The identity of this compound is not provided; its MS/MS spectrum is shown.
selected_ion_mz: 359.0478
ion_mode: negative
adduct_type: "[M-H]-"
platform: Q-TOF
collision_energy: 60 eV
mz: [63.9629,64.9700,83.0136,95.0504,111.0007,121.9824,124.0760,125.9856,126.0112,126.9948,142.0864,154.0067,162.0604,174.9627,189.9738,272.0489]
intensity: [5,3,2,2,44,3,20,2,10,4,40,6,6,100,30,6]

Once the [M-H]- adduct is accounted for, M = 359.0478 + 1.0073 = 360.0551 Da.
Accurate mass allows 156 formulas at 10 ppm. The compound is C14H17ClN2O5S (+1.1 ppm, 7 rings plus double bonds).
Diagnostic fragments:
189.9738 C6H5ClNO2S-, loss of C8H11NO3
174.9627 C6H4ClO2S-, loss of C8H12N2O3
162.0604 C6H12NO2S-, loss of C8H4ClNO3
154.0067 C7H5ClNO-, loss of C7H11NO4S
142.0864 C7H12NO2-, loss of C7H4ClNO3S
126.0112 C6H5ClN-, loss of C8H11NO5S
124.0760 C7H10NO-, loss of C7H6ClNO4S
111.0007 C6H4Cl-, loss of C8H12N2O5S
63.9629 O2S-, loss of C14H16ClN2O3
Annotation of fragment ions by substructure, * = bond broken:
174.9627 *c1cc(Cl)cc(S(*)(=O)=O)c1
162.0604 *CC1CCCN(S(*)(=O)=O)C1
154.0067 *c1cc(Cl)cc(C(N)=O)c1
142.0864 *N1CCCC(CC(=O)O)C1
Solution: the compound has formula C14H17ClN2O5S and SMILES NC(=O)c1cc(Cl)cc(S(=O)(=O)N2CCCC(CC(=O)O)C2)c1.
